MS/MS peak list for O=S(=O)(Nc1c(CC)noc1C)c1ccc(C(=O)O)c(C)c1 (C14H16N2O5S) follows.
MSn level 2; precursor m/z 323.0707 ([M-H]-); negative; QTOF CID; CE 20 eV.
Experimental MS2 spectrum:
> 30 %: [151.040, 199.007]
5–30 %: [135.045, 154.009, 155.017, 279.080, 323.070]
≤ 5 %: [107.050]
